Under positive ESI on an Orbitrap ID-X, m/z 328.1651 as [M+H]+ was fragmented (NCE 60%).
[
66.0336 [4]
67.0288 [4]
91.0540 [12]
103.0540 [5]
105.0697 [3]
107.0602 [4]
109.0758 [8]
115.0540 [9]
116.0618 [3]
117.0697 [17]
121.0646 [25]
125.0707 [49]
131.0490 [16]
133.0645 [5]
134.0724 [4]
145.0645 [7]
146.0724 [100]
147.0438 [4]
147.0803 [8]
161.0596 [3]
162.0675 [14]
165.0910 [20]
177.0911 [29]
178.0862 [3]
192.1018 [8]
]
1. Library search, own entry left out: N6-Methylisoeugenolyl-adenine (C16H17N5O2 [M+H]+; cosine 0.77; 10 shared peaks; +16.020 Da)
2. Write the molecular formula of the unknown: C18H21N3O3
3. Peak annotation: 177.0911 C11H13O2+; 165.0910 C10H13O2+; 162.0675 C10H10O2+; 146.0724 C10H10O+; 131.0490 C9H7O+; 121.0646 C8H9O+; 117.0697 C9H9+; 91.0540 C7H7+
4. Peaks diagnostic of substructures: 121.0646 = methoxybenzyl, 91.0540 = benzyl/tropylium
5. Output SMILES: COc1cc2c(cc1OC)CN(C(=O)c1nc(C)cc(C)n1)CC2
